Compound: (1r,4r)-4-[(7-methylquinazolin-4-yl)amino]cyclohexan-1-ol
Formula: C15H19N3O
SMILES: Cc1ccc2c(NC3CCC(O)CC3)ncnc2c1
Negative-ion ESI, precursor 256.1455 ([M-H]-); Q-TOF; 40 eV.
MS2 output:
131.061  38
156.057  25
157.077  39
158.072  100
184.087  43
210.101  2
238.136  4
256.148  6
